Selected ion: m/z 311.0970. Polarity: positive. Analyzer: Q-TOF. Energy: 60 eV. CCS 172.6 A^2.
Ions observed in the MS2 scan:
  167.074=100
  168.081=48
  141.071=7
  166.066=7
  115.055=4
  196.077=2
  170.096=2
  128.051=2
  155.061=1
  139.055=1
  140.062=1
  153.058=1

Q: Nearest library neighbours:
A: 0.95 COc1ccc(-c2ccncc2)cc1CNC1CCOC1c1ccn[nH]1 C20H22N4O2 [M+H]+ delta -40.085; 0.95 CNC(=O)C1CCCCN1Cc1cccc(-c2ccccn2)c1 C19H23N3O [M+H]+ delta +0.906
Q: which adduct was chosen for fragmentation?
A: [M+H]+
Q: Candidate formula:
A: C16H14N4OS
Q: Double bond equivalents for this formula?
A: 12
Q: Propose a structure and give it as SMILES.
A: Cc1nnc(NC(=O)c2c3c(nc4ccccc24)CCC3)s1
